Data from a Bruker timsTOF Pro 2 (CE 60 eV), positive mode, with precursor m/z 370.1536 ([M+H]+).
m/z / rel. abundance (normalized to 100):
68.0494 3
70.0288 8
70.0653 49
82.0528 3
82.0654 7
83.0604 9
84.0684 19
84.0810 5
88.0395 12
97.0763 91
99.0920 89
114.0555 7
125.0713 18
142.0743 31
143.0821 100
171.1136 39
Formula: C17H24ClN3O4
Smiles: CCOC(=O)N1CCN(CC(=O)NCCOc2ccc(Cl)cc2)CC1
